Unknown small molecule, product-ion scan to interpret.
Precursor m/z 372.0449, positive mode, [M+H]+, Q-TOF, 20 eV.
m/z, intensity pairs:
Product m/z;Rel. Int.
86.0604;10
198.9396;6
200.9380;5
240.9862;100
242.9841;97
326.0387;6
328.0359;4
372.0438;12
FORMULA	C15H18BrNO5
SMILES	CC(C)Oc1cc(Br)cc(C(=O)N2CCOCC2C(=O)O)c1
